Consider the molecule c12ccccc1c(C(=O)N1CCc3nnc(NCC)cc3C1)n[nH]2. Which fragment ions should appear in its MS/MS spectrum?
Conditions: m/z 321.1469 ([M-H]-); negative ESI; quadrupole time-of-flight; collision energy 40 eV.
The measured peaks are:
peak,Peak m/z,int
1,321.146,0.063
2,203.093,0.074
3,175.101,0.045
4,160.050,0.021
5,148.088,0.086
6,145.041,0.047
7,144.034,0.031
8,117.046,1.000
9,116.039,0.037
10,116.027,0.230
11,88.032,0.038
